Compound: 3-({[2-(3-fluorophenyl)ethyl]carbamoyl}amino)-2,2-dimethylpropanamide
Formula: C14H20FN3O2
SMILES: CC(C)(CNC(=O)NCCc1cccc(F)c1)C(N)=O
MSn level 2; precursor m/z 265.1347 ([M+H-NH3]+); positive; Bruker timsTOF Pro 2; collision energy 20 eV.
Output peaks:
72.081:100[C4H10N+] 98.060:21[C5H8NO+] 100.076:51[C5H10NO+] 123.061:26[C8H8F+] 140.088:9[C8H11FN+] 143.082:10[C6H11N2O2+] 237.140:84[C13H18FN2O+] 265.135:96[C14H18FN2O2+]
CCS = 155.1
